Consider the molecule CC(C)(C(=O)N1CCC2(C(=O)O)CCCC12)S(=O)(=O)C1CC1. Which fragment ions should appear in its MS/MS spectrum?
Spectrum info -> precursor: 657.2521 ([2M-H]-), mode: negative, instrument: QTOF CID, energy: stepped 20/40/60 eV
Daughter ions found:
peaks <- data.frame(mz = c(328.1220, 147.0487, 284.1327, 107.0173, 105.0015),
  intensity = c(100.0, 12.5, 10.5, 9.4, 2.1))
Ion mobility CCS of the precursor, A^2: 243.9
